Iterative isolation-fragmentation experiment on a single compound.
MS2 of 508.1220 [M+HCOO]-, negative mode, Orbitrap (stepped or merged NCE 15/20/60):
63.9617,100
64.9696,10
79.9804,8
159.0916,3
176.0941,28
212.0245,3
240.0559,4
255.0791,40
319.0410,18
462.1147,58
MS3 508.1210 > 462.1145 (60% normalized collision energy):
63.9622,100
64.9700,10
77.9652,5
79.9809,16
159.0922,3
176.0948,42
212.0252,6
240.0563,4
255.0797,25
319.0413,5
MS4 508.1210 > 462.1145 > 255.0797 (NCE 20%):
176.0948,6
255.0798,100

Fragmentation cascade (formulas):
C22H26N3O7S2- -(CH2O2)-> C21H24N3O5S2- -(C10H9NO2S)-> C11H15N2O3S-
Formula: C21H25N3O5S2
Smiles: C1CCCS(=O)(=O)N1c1ccc(OC)c(S(=O)(=O)NCCc2c[nH]c3ccccc23)c1
